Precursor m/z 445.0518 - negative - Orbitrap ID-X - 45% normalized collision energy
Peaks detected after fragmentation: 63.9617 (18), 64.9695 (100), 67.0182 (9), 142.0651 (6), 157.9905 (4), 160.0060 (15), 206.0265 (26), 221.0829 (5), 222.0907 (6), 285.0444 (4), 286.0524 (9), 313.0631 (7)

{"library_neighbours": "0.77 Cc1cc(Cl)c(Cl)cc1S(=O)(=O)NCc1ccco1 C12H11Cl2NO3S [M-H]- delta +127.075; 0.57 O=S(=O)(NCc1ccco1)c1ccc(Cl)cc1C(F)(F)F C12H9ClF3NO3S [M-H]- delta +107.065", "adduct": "[M-H]-", "candidate_formulas": "C15H12FN10O2PS (+0.8 ppm), C12H16F6N2O7S (+1.9 ppm), C25H12F2O6 (-2.5 ppm), C20H18N2O6S2 (-3.5 ppm), C11H21Cl2N8O3PS (+4.2 ppm); 193 CHNOPSFCl formulas within 5 ppm", "formula": "C20H18N2O6S2", "precursor_ion": "C20H17N2O6S2-", "rdbe": "13", "smiles": "O=S(=O)(NCc1ccco1)c1cccc2c(S(=O)(=O)NCc3ccco3)cccc12"}
